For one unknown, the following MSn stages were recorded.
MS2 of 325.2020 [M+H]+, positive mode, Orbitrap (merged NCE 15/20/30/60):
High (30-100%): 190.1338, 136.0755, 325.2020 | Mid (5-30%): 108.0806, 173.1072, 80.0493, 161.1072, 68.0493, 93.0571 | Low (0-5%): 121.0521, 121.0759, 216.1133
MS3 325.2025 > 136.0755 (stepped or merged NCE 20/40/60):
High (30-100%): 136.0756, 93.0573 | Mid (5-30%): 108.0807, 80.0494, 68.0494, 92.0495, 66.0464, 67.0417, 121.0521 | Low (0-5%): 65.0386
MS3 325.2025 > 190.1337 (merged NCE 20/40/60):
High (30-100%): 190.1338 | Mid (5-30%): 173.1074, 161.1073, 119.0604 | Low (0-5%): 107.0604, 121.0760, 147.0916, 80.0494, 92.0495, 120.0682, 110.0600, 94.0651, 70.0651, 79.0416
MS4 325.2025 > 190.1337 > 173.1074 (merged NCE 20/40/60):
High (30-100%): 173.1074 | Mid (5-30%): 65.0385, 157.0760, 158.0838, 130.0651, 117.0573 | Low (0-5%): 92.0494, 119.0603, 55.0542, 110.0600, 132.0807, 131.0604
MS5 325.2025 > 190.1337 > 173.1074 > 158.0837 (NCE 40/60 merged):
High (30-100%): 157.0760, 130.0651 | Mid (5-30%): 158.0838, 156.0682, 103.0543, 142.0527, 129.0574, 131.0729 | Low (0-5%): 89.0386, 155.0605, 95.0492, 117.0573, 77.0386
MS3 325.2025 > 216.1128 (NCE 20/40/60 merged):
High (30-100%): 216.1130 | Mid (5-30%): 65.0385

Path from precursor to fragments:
C19H25N4O+ -(C11H15N3)-> C8H10NO+
C19H25N4O+ -(C8H9NO)-> C11H16N3+ -(H3N)-> C11H13N2+ -(CH3)-> C10H10N2+
C19H25N4O+ -(C7H11N)-> C12H14N3O+
Formula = C19H24N4O
Smiles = CC(C)c1[nH]ccc1C(=O)N1Cc2ncccc2N2CCCC2C1
